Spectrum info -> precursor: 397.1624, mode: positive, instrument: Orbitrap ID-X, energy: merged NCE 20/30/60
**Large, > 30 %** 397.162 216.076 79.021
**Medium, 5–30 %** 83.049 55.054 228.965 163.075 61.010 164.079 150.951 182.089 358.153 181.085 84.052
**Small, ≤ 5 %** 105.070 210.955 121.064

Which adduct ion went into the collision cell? [M+Na]+. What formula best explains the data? C21H26O6. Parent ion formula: C21H26NaO6+. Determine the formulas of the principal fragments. 216.076 C11H13NaO3+; 163.075 C10H11O2+; 83.049 C5H7O+. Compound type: Lignans, neolignans and related compounds. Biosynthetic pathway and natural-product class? Shikimates and Phenylpropanoids / Lignans / Neolignans. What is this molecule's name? Myrislignan. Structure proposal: C=CCc1cc(OC)c(OC(C)C(O)c2ccc(O)c(OC)c2)c(OC)c1. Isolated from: Myristica fragrans.
